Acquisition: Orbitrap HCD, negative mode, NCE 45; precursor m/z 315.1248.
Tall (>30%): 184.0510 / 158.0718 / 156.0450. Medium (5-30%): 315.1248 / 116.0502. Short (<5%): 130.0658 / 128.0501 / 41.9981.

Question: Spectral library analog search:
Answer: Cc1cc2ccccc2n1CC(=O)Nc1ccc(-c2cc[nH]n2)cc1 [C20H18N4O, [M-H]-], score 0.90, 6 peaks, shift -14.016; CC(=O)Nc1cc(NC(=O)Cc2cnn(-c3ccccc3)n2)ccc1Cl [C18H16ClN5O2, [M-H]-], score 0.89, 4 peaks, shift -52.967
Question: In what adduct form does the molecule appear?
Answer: [M-H]-
Question: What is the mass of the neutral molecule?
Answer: 316.1324
Question: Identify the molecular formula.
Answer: C19H16N4O
Question: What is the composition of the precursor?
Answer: C19H15N4O-
Question: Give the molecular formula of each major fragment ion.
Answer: 184.0510 C10H6N3O-, 158.0718 C9H8N3-, 156.0450 C10H6NO-
Question: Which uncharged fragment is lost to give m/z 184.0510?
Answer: C9H9N
Question: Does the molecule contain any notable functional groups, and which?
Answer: amide, benzene ring, indole, pyrazole
Question: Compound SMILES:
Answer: O=C(Cn1ccc2ccccc21)Nc1ccc(-c2ccn[nH]2)cc1
